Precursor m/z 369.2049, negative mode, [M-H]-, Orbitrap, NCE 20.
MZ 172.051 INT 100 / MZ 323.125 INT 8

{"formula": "C19H26N6O2", "precursor_ion": "C19H25N6O2-", "fragments": "172.051 C9H6N3O-", "smiles": "CCN1CCN(C2CCN(C(=O)Nc3ccc(C)c4cn[nH]c34)CC2)C1=O"}
